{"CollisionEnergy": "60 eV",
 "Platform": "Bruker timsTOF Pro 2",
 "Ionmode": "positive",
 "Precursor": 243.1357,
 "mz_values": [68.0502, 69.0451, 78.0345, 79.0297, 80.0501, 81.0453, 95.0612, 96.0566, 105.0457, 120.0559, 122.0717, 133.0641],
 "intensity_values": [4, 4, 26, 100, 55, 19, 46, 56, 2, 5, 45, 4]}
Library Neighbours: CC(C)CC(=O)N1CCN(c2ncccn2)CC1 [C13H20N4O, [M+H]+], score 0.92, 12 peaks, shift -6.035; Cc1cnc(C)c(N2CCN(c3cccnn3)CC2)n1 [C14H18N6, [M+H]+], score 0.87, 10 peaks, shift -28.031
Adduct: [M+H]+
Formula: C12H14N6
Smiles: c1cnc(N2CCN(c3ccnnc3)CC2)nc1
